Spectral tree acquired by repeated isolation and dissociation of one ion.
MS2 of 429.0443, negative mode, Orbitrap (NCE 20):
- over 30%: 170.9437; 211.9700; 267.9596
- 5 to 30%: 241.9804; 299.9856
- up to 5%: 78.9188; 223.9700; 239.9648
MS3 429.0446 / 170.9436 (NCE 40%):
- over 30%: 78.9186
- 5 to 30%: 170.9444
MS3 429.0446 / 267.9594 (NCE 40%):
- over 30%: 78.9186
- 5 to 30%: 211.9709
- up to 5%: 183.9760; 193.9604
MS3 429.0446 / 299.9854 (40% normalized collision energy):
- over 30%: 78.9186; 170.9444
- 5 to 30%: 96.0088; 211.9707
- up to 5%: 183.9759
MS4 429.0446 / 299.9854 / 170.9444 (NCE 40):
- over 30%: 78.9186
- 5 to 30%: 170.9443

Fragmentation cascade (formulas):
C20H18BrN2O4-, minus C10H11NO gives C10H7BrNO3-
C20H18BrN2O4-, minus C9H7N gives C11H11BrNO4-, minus C5H7NO3 gives C6H4BrO-
Which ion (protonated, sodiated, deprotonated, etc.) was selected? [M-H]-
What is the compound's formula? C20H19BrN2O4
SMILES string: COC(=O)C(Cc1c[nH]c2ccccc12)NC(=O)COc1ccc(Br)cc1
